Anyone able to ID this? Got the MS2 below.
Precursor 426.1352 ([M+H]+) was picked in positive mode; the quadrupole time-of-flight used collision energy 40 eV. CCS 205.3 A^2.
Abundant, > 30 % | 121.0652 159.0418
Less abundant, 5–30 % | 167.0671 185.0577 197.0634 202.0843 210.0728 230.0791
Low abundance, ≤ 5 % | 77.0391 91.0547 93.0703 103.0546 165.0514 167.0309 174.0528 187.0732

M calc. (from [M+H]+): 426.1352 - 1.0073 = 425.1279 Da
formula_candidates=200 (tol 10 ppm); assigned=C21H22F3NO3S; error=+1.6 ppm; rdbe=10
My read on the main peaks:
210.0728 C11H10F2NO+, loss of C10H13FO2S
197.0634 C10H13O2S+, loss of C11H10F3NO
185.0577 C10H8F3+, loss of C11H15NO3S
167.0671 C10H9F2+, loss of C11H14FNO3S
159.0418 C8H6F3+, loss of C13H17NO3S
Structural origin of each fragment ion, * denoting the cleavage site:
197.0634 *C(C)c1ccc(S(=O)(=O)CC)cc1
185.0577 *C1(c2ccc(C(F)(F)F)cc2)CC1
The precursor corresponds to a C21H22F3NO3S species with structure CCS(=O)(=O)c1ccc(C(C)NC(=O)C2(c3ccc(C(F)(F)F)cc3)CC2)cc1.
Note: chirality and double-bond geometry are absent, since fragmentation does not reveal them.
